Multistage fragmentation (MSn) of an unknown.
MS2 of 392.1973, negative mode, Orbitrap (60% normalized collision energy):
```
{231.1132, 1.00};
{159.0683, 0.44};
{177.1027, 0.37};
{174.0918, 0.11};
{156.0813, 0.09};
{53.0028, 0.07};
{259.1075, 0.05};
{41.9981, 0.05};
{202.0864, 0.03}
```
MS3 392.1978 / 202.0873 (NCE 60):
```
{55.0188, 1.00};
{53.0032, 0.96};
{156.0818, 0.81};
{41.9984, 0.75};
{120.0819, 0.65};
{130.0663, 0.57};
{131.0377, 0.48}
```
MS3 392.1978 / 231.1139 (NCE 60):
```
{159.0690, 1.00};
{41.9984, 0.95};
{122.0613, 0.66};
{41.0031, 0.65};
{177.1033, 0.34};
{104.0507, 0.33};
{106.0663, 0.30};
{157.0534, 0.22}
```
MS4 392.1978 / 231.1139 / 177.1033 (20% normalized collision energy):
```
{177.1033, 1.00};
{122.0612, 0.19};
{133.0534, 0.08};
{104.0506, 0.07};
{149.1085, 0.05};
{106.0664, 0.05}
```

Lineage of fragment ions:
C23H26N3O3-, minus C11H14N2O gives C12H12NO2-
C23H26N3O3-, minus C10H11NO gives C13H15N2O2-, minus C3H2O gives C10H13N2O-
{"adduct": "[M-H]-", "formula": "C23H27N3O3", "smiles": "CCc1ccccc1N1CC(C(=O)Nc2ccc(CC(=O)N(C)C)cc2)CC1=O"}
